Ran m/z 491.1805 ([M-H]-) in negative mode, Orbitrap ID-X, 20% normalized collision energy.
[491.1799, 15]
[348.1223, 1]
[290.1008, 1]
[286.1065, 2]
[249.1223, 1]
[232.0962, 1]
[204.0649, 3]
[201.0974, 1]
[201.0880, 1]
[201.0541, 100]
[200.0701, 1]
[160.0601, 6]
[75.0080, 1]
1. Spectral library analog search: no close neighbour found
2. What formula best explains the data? C27H28N2O7
3. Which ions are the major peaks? 201.0541 C12H9O3-
4. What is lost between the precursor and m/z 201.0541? C15H18N2O4
5. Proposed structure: O=C(O)CCCNC(=O)C(Cc1ccccc1)NC(=O)COc1ccc2c3c(c(=O)oc2c1)CCC3
